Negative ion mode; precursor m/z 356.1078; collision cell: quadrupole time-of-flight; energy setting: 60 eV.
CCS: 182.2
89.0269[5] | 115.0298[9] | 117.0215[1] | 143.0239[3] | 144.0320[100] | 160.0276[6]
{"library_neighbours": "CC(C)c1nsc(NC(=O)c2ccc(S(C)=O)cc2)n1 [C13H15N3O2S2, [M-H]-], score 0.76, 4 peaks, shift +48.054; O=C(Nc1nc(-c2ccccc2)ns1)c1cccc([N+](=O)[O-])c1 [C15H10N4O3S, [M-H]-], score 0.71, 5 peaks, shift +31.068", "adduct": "[M-H]-", "neutral_mass": "357.1147", "formula": "C18H19N3O3S", "fragments": "144.0320 C8H4N2O-; 115.0298 C7H3N2-; 89.0269 C6H3N-", "smiles": "CCCCc1ccc(NS(=O)(=O)c2ccc3[nH]c(=O)cnc3c2)cc1"}
